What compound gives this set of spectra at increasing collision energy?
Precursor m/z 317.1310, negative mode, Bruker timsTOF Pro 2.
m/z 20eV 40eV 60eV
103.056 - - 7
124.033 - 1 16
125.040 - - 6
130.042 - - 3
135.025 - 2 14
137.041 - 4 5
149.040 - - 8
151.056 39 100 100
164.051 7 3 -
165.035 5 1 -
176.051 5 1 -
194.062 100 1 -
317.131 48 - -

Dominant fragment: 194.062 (C10H9FNO2-) at low energy, 151.056 (C9H8FO-) at high energy.
Ionized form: [M-H]-
Assigned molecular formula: C17H19FN2O3
Molecular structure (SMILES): c1cc(F)cc2c1OCC(C(=O)NCc1c(CC)noc1C)C2
Compound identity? N-[(3-ethyl-5-methyl-1,2-oxazol-4-yl)methyl]-6-fluoro-3,4-dihydro-2H-1-benzopyran-3-carboxamide
